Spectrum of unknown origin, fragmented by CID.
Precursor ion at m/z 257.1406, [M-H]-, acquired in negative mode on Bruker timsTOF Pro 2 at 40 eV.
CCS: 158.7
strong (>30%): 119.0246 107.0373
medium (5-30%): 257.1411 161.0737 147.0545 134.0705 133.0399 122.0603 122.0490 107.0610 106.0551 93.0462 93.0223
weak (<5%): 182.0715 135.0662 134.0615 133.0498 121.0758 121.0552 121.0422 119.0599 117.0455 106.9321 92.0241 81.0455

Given [M-H]-, one obtains M = 257.1406 + 1.0073 = 258.1479 Da.
The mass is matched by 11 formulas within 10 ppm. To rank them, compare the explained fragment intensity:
C14H18N4O -0.7 ppm, 90%
C11H19FN4O2 -5.1 ppm, 74%
C12H23N2O2P -7.1 ppm, 70%
C6H20ClFN8 -1.8 ppm, 69%
Fragment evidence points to C14H18N4O; deviation -0.7 ppm, 8 rings plus double bonds.
So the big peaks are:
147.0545 C8H7N2O-, loss of C6H10N2
134.0705 C7H8N3-, loss of C7H9NO
133.0399 C7H5N2O-, loss of C7H12N2
122.0603 C7H8NO-, loss of C7H9N3
122.0490 C6H6N2O-, loss of C8H11N2
119.0246 C6H3N2O-, loss of C8H14N2
107.0610 C6H7N2-, loss of C8H10N2O
106.0551 C6H6N2-, loss of C8H11N2O
93.0462 C5H5N2-, loss of C9H12N2O
Product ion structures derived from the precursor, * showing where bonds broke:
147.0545 *CN(*)Cc1cncc(OC)c1
134.0705 *N1CCCC1c1ncc[nH]1
133.0399 *N(*)Cc1cncc(OC)c1
122.0603 *Cc1cncc(OC)c1
Result: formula C14H18N4O, SMILES COc1cncc(CN2CCCC2c2ncc[nH]2)c1
